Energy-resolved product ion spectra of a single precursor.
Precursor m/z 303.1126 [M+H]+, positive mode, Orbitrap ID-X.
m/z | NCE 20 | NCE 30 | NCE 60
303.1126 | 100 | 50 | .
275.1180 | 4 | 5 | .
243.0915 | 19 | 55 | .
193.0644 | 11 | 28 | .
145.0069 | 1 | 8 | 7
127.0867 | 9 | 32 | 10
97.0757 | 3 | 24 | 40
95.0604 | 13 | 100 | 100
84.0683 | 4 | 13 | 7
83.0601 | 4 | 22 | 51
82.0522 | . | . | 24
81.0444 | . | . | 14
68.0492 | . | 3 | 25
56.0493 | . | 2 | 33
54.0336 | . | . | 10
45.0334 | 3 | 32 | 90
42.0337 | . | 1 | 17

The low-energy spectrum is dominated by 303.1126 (C11H19N4O4S+), the high-energy spectrum by 95.0604 (C5H7N2+).
{"fragments": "243.0915 C9H15N4O2S+, 193.0644 C6H13N2O3S+, 127.0867 C6H11N2O+, 97.0757 C5H9N2+, 95.0604 C5H7N2+, 84.0683 C4H8N2+, 83.0601 C4H7N2+, 82.0522 C4H6N2+", "formula": "C11H18N4O4S", "smiles": "COCC(=O)N1CCN(S(=O)(=O)c2cn(C)cn2)CC1"}
